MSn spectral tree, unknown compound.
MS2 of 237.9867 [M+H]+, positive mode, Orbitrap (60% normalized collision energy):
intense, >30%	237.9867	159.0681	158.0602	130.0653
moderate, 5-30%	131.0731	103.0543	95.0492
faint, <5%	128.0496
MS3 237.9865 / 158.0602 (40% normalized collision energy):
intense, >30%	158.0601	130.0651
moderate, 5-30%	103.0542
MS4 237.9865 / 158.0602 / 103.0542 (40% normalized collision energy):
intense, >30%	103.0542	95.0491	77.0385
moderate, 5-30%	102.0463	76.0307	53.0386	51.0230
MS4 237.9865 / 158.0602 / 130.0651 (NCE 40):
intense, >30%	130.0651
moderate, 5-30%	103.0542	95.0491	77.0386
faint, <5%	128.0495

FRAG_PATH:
C10H9BrNO+, minus BrH gives C10H8NO+, minus C2HNO gives C8H7+
C10H9BrNO+, minus BrH gives C10H8NO+, minus CO gives C9H8N+
Suggest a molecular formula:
C10H8BrNO
Molecule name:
Tilbroquinol
Tentative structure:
Cc1cc(Br)c(O)c2ncccc12
